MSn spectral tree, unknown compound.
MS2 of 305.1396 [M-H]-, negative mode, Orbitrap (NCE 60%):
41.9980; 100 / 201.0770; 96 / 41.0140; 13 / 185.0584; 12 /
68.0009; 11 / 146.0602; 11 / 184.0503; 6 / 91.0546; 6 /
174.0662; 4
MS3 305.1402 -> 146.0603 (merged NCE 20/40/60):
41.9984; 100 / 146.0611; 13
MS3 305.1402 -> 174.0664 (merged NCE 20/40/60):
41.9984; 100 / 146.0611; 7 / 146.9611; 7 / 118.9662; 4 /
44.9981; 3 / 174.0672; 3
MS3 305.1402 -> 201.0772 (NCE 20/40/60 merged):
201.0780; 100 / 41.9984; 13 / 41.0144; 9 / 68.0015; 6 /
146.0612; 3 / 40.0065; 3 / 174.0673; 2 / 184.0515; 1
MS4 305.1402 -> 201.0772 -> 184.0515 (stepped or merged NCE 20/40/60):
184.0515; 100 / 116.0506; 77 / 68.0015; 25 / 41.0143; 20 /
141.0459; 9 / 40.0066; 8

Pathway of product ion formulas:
C18H17N4O- -(C8H8)-> C10H9N4O- -(H3N)-> C10H6N3O-
{"formula": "C18H18N4O", "smiles": "c1(Cc2n[nH]c(NCCc3ccccc3)nc2=O)ccccc1"}
